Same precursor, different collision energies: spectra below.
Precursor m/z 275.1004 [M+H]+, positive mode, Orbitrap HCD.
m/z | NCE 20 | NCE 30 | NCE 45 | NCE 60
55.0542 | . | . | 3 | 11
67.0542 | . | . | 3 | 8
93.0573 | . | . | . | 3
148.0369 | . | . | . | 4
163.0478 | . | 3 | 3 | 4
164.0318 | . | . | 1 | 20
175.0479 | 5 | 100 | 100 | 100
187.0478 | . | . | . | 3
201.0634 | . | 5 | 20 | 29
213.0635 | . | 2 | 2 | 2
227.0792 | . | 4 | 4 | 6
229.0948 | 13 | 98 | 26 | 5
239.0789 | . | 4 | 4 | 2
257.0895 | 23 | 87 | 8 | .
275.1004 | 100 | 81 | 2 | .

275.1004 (C12H14F3N2O2+) dominates at low energy and 175.0479 (C7H6F3N2+) at high energy.
FORMULA: C12H13F3N2O2
SMILES: FC(F)(F)c1ccc(N2CCC(C(=O)O)CC2)nc1
